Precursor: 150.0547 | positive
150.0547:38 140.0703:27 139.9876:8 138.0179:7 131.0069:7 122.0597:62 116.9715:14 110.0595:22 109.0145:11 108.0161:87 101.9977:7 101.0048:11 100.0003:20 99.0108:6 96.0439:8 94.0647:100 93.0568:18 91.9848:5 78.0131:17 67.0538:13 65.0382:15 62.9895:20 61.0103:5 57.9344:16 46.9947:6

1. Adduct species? [M+H-H2O]+
2. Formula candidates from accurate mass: C6H11F2NS (-0.2 ppm), C8H9NO3 (-1.5 ppm)
3. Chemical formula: C8H9NO3
4. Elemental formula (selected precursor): C8H8NO2+
5. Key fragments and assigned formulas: 122.0597 C7H8NO+, 110.0595 C6H8NO+, 94.0647 C6H8N+
6. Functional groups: carboxylic acid; pyridine
7. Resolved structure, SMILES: Cc1ccn(CC(=O)O)c(=O)c1
8. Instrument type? Orbitrap ID-X
9. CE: merged NCE 20/30/60
